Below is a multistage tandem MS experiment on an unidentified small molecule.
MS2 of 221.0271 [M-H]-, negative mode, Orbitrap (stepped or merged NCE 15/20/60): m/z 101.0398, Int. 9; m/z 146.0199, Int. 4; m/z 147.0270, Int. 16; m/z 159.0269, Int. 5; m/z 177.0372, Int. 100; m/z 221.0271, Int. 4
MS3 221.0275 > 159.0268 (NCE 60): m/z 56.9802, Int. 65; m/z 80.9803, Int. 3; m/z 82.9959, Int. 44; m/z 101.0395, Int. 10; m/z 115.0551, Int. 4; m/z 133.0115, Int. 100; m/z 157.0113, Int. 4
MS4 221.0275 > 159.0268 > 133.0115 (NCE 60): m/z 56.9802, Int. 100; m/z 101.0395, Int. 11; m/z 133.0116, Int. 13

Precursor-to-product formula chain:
C11H9O3S- -(CH2O3)-> C10H7S- -(C2H2)-> C8H5S-
1. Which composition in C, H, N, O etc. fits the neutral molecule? C11H10O3S
2. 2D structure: COCc1c(C(=O)O)sc2ccccc12
